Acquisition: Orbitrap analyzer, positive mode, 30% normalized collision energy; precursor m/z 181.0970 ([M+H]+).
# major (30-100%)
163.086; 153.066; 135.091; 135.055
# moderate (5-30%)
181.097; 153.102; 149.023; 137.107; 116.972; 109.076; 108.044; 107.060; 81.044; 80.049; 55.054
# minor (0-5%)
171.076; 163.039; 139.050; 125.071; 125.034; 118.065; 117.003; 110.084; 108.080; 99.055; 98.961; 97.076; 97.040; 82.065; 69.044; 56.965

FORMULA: C9H12N2O2
PRECURSOR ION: C9H13N2O2+
FRAGMENTS: 163.086 C9H11N2O+, 153.102 C8H13N2O+, 153.066 C7H9N2O2+, 135.091 C8H11N2+, 135.055 C7H7N2O+, 109.076 C6H9N2+, 107.060 C6H7N2+, 80.049 C5H6N+
NEUTRAL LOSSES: H2O (water) to 163.086; CO (carbon monoxide) to 153.102; C2H4 (ethylene) to 153.066; CH2O2 (formic acid (or H2O + CO)) to 135.091
SMILES: OC(=O)c1cn(CC)nc1C1CC1
